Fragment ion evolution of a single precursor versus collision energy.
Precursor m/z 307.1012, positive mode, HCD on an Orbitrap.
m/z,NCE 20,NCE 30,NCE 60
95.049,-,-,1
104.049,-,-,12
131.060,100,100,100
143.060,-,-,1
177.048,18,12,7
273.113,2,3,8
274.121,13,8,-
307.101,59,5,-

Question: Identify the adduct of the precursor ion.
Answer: [M+H]+
Question: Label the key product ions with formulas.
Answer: 177.048 C9H9N2S+, 131.060 C8H7N2+
Question: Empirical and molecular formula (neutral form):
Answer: C17H14N4S
Question: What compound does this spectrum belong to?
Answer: 4-(1H-Benzoimidazol-2-ylmethylsulfanyl)-2-methyl-quinazoline
Question: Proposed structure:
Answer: Cc1nc(SCc2nc3ccccc3[nH]2)c2ccccc2n1
